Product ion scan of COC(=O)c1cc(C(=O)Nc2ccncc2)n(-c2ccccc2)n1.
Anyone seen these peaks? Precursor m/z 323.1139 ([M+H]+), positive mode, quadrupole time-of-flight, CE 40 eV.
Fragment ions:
77.039 = 32 [C6H5+], 96.045 = 435, 104.027 = 24, 116.050 = 115, 121.040 = 129 [C6H5N2O+], 141.046 = 33 [C9H5N2+], 142.053 = 84 [C9H6N2+], 144.045 = 21, 157.077 = 105 [C10H9N2+], 169.041 = 62 [C10H5N2O+], 171.056 = 167 [C10H7N2O+], 196.051 = 37 [C11H6N3O+], 197.035 = 454 [C11H5N2O2+], 229.062 = 999 [C12H9N2O3+], 291.088 = 208 [C16H11N4O2+]
Ion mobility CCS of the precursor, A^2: 184.5
